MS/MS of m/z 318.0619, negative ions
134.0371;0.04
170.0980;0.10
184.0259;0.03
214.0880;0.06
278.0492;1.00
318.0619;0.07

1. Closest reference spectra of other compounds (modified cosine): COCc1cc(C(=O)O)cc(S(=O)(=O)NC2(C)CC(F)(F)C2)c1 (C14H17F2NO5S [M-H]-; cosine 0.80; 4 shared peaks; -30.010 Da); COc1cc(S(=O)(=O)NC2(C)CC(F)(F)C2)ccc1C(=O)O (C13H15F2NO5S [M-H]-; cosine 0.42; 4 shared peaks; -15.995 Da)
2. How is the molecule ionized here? [M-H]-
3. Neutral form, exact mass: 319.0690
4. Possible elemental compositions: C13H15F2NO4S (+0.6 ppm), C12H14FNO8 (-3.7 ppm), C10H14ClF4N3O2 (-5.9 ppm), C17H7F2N5 (+7.0 ppm), C11H17N3O4S2 (+9.8 ppm); 65 CHNOPSFCl formulas within 10 ppm
5. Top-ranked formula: C13H15F2NO4S
6. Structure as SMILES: CC1(NS(=O)(=O)Cc2ccc(C(=O)O)cc2)CC(F)(F)C1
7. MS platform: Bruker timsTOF Pro 2
8. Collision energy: 20 eV
9. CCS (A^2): 232.1
